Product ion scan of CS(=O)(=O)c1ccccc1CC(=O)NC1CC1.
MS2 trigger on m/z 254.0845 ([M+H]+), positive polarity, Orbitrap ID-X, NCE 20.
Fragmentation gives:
high, above 30% of base peak:
58.065 [C3H8N+]; 169.032 [C8H9O2S+]; 197.027 [C9H9O3S+]
